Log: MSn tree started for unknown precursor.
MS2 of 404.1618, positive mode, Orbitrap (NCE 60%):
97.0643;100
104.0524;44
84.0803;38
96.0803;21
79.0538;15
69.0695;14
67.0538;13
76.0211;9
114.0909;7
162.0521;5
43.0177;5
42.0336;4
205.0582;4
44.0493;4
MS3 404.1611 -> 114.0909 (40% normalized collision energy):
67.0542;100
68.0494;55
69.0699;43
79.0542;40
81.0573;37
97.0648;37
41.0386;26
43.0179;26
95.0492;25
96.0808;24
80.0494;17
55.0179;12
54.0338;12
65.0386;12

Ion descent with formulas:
C18H25F3N3O2S+ -(C12H13F3N2OS)-> C6H12NO+
Q: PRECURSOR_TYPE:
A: [M+H]+
Q: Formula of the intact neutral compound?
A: C18H24F3N3O2S
Q: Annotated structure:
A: O=C(NCC1(N2CCSCC2)CCOCC1)Nc1cccc(C(F)(F)F)c1
